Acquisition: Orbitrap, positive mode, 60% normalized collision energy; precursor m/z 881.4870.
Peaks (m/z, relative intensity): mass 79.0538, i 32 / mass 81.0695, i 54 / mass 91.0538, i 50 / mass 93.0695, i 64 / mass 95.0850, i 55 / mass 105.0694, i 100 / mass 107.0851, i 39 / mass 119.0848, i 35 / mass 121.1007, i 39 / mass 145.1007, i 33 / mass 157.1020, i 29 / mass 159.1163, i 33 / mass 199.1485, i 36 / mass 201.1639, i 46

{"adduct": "[M+H-H2O]+", "neutral_mass": "898.4926", "precursor_ion": "C46H73O16+", "fragments": "95.0850 C7H11+, 93.0695 C7H9+, 91.0538 C7H7+, 81.0695 C6H9+, 79.0538 C6H7+", "formula": "C46H74O17", "rdbe": "10", "class": "Lipids and lipid-like molecules > Steroids and steroid derivatives", "groups": "aldehyde; alcohol; glycoside; steroid-type tetracycle", "name": "Gypenoside A", "smiles": "CC(C)=CC1CC(O)(C2CCC3(C)C2CCC2C4(C=O)CCC(OC5OCC(O)C(OC6OCC(O)C(O)C6O)C5OC5OC(C)C(O)C(O)C5O)C(C)(C)C4CCC23C)C(O)O1"}
